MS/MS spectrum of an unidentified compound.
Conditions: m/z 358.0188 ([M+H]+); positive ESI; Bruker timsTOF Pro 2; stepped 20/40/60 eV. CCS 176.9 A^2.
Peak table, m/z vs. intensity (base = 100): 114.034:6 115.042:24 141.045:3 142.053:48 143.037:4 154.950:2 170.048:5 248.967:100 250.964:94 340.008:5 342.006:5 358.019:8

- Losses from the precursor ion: H2O (water) to 340.008
- What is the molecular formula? C16H12BrN3O2
- In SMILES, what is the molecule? O=C(Nc1ccccc1O)c1ccn(-c2cccc(Br)c2)n1
